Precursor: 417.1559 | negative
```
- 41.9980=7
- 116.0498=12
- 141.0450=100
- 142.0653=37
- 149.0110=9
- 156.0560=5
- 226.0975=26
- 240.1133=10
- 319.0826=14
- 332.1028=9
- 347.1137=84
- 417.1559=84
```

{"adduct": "[M-H]-", "neutral_mass": "418.1641", "formula": "C23H22N4O4", "fragments": "347.1137 C19H15N4O3-, 142.0653 C10H8N-, 141.0450 C9H5N2-", "smiles": "CCCc1nnc(-c2cc3ccccc3n2CC(=O)Nc2ccc3c(c2)OCCO3)o1", "instrument": "Orbitrap ID-X", "collision_energy": "NCE 20/30/45/60 merged"}
